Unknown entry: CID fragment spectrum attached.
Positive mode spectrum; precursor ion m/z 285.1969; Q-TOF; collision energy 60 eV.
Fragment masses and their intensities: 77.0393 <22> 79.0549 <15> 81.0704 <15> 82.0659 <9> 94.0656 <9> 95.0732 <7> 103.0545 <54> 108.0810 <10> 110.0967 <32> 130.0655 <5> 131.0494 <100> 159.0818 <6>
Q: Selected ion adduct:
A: [M+H]+
Q: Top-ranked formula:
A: C18H24N2O
Q: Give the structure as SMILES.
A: O=C(NC12CCCN(CC1)C2)c1ccc(C2CCC2)cc1
